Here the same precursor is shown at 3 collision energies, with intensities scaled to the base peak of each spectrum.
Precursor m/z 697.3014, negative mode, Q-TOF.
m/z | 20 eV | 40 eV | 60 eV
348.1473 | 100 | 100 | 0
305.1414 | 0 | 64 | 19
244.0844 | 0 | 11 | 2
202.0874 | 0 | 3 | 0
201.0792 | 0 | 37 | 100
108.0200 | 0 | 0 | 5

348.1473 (C19H18N5O2-) is most intense at low collision energy but is overtaken by 201.0792 (C10H9N4O-) at high collision energy.
Adduct: [2M-H]-
Fragments: 348.1473 C19H18N5O2-, 305.1414 C18H17N4O-, 244.0844 C11H10N5O2-, 201.0792 C10H9N4O-
Formula: C19H19N5O2
Smiles: c1cc(NC(N)=O)cc(C(=O)Nc2ccnn2CCc2ccccc2)c1
